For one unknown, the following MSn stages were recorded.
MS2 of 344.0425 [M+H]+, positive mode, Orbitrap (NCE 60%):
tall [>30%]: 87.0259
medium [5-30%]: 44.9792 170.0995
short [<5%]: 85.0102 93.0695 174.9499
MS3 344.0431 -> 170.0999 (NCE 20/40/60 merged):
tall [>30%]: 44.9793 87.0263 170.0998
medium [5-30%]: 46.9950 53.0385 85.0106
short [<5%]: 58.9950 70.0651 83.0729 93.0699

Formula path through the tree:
C13H19BrN3OS+ -(C4H3BrN2O)-> C9H16NS+
Formula: C13H18BrN3OS
Smiles: Brc1cnc(OC2CCN(C3CCSC3)CC2)nc1
